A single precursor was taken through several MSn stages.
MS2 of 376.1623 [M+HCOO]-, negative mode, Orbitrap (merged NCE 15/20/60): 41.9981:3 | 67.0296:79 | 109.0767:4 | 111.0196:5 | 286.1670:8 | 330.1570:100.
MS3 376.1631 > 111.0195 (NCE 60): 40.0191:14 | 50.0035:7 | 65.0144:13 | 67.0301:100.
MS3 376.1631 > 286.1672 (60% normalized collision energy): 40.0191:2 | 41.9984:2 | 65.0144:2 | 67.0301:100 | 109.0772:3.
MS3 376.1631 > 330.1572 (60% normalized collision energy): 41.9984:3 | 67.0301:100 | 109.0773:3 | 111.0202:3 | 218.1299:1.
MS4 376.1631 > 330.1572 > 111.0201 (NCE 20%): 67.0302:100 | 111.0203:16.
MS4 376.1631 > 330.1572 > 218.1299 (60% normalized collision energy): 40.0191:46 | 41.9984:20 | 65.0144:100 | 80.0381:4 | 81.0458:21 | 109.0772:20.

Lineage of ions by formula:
C17H22N5O5- -(C13H19N3O3)-> C4H3N2O2-
C17H22N5O5- -(C2H2O4)-> C15H20N5O-
C17H22N5O5- -(CH2O2)-> C16H20N5O3- -(C12H17N3O)-> C4H3N2O2-
C17H22N5O5- -(CH2O2)-> C16H20N5O3- -(C4H4N2O2)-> C12H16N3O-
Which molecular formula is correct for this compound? C16H21N5O3
Canonical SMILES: CCCc1cc(C(=O)N2CCC(n3cc(C(=O)O)cn3)CC2)n[nH]1
